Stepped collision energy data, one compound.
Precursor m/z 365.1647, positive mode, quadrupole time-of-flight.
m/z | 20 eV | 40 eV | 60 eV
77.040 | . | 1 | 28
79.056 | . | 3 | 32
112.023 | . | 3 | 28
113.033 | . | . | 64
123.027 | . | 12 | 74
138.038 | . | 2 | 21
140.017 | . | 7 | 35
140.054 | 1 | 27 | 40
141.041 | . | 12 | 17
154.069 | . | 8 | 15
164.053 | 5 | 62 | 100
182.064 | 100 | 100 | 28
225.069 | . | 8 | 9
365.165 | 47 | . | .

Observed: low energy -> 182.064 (C9H12NOS+) base peak; high energy -> 164.053 (C9H10NS+) base peak.
Which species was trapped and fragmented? [M+H]+. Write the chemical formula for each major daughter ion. 182.064 C9H12NOS+, 164.053 C9H10NS+, 154.069 C8H12NS+, 140.054 C7H10NS+, 140.017 C6H6NOS+, 138.038 C7H8NS+, 123.027 C7H7S+, 112.023 C5H6NS+. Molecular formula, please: C17H24N4O3S. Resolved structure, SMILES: COC1CC(c2nnc(C)o2)N(C(=O)c2sc(C)nc2CC(C)C)C1.
